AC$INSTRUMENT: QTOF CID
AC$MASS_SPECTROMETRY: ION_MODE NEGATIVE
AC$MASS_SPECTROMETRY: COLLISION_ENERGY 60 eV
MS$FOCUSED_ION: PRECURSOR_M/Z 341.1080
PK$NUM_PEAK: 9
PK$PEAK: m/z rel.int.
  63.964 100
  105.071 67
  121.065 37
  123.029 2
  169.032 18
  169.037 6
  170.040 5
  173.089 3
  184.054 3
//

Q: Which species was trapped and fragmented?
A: [M-H]-
Q: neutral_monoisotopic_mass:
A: 342.1150
Q: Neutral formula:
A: C17H18N4O2S
Q: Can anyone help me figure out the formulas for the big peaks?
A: 169.032 C8H9O2S-, 105.071 C8H9-, 63.964 O2S-
Q: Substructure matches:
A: sulfonamide, benzene ring, pyridine, pyrazole
Q: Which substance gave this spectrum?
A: 2,5-dimethyl-N-[4-methyl-3-(pyridin-4-yl)-1H-pyrazol-5-yl]benzene-1-sulfonamide
Q: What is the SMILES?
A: c1cnccc1-c1n[nH]c(NS(=O)(=O)c2cc(C)ccc2C)c1C
